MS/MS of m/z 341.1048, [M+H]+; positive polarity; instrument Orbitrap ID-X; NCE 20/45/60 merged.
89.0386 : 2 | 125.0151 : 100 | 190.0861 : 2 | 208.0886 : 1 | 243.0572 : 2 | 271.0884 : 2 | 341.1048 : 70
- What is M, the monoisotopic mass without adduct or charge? 340.0979
- Formulas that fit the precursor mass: C11H21ClN4O4S (+0.9 ppm), C19H17ClN2O2 (-1.0 ppm), C16H20O6S (-1.6 ppm), C8H19ClF2N4O6 (+4.1 ppm); 44 CHNOPSFCl formulas within 5 ppm
- Predicted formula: C19H17ClN2O2
- Neutral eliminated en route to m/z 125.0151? C12H12N2O2
- How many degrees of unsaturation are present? 12
- Can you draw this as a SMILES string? CCOc1ccc(-c2cc(=O)n(Cc3ccccc3Cl)cn2)cc1
